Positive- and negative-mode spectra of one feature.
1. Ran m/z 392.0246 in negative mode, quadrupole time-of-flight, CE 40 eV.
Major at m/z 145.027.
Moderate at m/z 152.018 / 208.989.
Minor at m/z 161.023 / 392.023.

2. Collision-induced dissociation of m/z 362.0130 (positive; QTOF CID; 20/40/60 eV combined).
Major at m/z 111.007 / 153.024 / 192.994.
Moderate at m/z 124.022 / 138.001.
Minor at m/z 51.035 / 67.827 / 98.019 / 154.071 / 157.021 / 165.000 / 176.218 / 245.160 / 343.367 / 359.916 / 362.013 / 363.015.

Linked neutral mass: 393.0319 from 392.0246 as [M-H]-; 393.0319 from 362.0130 as [M+H-CH3OH]+
- What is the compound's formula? C15H14F3NO4S2
- Give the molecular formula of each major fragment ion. from the [M+H-CH3OH]+ precursor, 192.994 C7H4F3OS+, 153.024 C7H7NOS+
- Identify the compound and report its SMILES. c1ccc(S(=O)(=O)Nc2sc(C)c(C)c2C(=O)OC)c(C(F)(F)F)c1
